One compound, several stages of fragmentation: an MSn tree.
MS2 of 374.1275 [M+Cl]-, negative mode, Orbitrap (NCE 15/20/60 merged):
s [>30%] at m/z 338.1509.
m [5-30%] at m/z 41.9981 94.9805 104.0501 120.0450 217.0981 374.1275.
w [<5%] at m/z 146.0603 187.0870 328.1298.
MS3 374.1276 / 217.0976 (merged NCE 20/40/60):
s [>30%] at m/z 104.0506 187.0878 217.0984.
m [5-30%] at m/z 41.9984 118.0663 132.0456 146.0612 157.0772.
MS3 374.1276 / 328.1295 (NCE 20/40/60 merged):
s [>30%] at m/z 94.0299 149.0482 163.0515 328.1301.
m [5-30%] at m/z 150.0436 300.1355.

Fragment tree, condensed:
C19H21ClN3O3-, minus C7H8ClNO gives C12H13N2O2-
Formula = C19H21N3O3
Smiles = O=C(NC(Cc1cccnc1)C(=O)NC1CCOC1)c1ccccc1
